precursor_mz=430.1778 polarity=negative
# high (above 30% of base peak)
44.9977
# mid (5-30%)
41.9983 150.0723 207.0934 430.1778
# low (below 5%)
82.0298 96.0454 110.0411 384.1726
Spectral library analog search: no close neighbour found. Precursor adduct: [M+HCOO]-. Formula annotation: C21H24FN3O3. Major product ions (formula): 384.1726 C21H23FN3O3-, 207.0934 C11H12FN2O-, 150.0723 C9H9FN-, 41.9983 CNO-. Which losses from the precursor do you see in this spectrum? CH2O2 (formic acid from the adduct) to 384.1726. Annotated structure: COc1ccc(CCNC(=O)NCC2CC(=O)N(c3ccc(F)cc3)C2)cc1. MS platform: Orbitrap ID-X, MSn scans merged into one pseudo-MS2. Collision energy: merged NCE 15/20/40/60.
